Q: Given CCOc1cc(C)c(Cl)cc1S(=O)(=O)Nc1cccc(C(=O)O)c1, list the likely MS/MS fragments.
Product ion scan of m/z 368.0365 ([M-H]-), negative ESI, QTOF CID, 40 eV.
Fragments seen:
91.042,36 / 92.050,56 / 134.024,27 / 136.040,165 / 140.004,579 / 141.012,252 / 154.991,123 / 155.999,696 / 167.987,78 / 167.992,29 / 203.966,142 / 204.972,135 / 230.038,120 / 231.045,112 / 295.009,1000 / 340.005,306 / 368.038,112
CCS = 180.4
